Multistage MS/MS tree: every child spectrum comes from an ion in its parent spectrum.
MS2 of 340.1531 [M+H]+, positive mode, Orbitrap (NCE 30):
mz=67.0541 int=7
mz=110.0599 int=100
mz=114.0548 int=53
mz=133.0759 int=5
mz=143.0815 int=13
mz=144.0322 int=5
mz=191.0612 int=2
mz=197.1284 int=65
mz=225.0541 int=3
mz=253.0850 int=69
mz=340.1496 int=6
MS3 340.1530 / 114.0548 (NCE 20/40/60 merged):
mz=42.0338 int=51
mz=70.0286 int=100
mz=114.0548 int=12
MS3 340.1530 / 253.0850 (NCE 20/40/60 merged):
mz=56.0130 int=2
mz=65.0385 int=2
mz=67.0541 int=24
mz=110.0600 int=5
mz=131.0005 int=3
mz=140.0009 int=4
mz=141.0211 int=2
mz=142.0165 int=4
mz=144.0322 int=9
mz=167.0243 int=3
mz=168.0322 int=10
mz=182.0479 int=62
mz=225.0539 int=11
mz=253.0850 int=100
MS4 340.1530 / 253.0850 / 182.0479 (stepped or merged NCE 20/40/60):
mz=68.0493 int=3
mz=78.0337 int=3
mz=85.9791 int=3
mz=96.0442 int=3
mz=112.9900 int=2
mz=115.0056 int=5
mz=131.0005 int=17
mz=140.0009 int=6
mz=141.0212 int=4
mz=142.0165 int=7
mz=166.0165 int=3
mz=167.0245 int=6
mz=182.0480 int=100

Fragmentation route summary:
C15H23ClN5O2+, minus C10H15ClN4 gives C5H8NO2+
C15H23ClN5O2+, minus C4H9NO gives C11H14ClN4O+, minus C3H5NO gives C8H9ClN3+
Predicted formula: C15H22ClN5O2. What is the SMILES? CN(c1ncc(Cl)cn1)C1CCN(C(=O)N2CCOCC2)CC1.
